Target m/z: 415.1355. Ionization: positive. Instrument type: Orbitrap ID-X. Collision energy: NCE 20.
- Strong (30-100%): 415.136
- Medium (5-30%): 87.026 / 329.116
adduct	[M+H]+
neutral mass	414.1283
formula	C18H26N2O5S2
fragments	329.116 C14H21N2O5S+; 87.026 C4H7S+
rdbe	7
groups	ester, methoxy, tertiary amine, sulfonamide, thioether, benzene ring
smiles	COC(=O)c1ccc(OC)c(S(=O)(=O)N2CCCN(C3CCSC3)CC2)c1
